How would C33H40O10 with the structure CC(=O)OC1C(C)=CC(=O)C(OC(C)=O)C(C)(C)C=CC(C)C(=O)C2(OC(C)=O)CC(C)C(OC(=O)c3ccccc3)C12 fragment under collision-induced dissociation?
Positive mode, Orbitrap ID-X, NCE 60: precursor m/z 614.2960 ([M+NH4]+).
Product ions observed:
Peak m/z	Relative	Ion
105.0333	100	C7H5O+
83.0489	75	C5H7O+
187.1117	34
213.1278	29
159.0803	29	C11H11O+
145.1010	26
157.1012	24
143.0856	24	C11H11+
